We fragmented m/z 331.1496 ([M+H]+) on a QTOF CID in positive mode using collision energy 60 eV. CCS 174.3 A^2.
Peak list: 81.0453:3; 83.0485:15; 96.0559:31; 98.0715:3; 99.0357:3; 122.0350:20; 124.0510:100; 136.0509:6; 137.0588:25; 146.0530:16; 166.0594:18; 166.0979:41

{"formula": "C13H17F3N6O", "smiles": "CCCc1cc(NC(=O)Nc2ccn(CC(F)(F)F)n2)n(C)n1", "name": "3-(1-methyl-3-propyl-1H-pyrazol-5-yl)-1-[1-(2,2,2-trifluoroethyl)-1H-pyrazol-3-yl]urea"}
